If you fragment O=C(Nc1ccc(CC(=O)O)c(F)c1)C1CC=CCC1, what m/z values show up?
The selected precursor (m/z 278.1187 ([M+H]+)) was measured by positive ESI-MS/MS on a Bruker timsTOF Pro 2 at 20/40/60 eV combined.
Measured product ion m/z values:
278.1194 100 "C15H17FNO3+", 196.0412 86 "C9H7FNO3+", 126.0357 60, 124.0565 50 "C7H7FN+", 81.0709 37 "C6H9+", 232.1141 28 "C14H15FNO+", 77.0398 21, 79.0553 18, 104.0502 16, 168.0462 15 "C8H7FNO2+", 83.0865 13 "C6H11+", 107.0297 13 "C7H4F+", 97.0455 11 "C6H6F+", 150.0358 10 "C8H5FNO+", 170.0618 7 "C8H9FNO2+", 260.1088 4 "C15H15FNO2+", 95.0299 4 "C6H4F+", 204.1194 3 "C13H15FN+", 106.0296 3, 109.0654 3
